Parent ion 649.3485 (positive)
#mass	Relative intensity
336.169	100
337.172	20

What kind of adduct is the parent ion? [2M+Na]+. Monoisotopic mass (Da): 313.1790. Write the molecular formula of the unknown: C18H23N3O2. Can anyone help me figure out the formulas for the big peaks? 336.169 C18H23N3NaO2+. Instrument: Bruker timsTOF Pro 2. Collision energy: 40 eV. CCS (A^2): 253.0.
